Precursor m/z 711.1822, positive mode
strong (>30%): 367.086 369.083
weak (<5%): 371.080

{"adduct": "[2M+Na]+", "neutral_mass": "344.0961", "formula": "C15H21ClN2O3S", "instrument": "Bruker timsTOF Pro 2", "collision_energy": "40 eV", "ccs": "250.8"}
